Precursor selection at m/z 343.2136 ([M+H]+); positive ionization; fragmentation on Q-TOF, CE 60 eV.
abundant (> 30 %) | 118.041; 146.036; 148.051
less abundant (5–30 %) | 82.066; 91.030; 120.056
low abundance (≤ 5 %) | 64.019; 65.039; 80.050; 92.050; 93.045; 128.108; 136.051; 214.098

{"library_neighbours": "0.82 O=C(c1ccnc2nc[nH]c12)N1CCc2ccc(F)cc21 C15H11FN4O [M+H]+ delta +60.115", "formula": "C19H26N4O2", "fragments": "148.051 C7H6N3O+; 146.036 C7H4N3O+; 120.056 C6H6N3+; 118.041 C6H4N3+; 82.066 C5H8N+", "smiles": "CCOC1CCCN(C(=O)c2cnc3c(cnn3C3CCCC3)c2)C1"}
